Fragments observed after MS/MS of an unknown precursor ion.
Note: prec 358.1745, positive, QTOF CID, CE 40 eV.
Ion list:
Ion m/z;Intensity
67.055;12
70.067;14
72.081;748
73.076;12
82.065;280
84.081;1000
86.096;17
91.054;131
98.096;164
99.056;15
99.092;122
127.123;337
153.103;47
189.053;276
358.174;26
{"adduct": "[M+H]+", "neutral_mass": "357.1664", "precursor_ion": "C17H23F3N3O2+", "fragments": "127.123 C7H15N2+; 84.081 C5H10N+; 72.081 C4H10N+", "diagnostic_ions": "91.054 = benzyl/tropylium; 84.081 = tetrahydropyridinium (piperidine type)", "formula": "C17H22F3N3O2", "rdbe": "7", "groups": "tertiary amine; urea; benzene ring; piperidine; trifluoromethyl", "smiles": "O=C(NCc1ccccc1OCC(F)(F)F)N1CCN2CCC1CC2"}
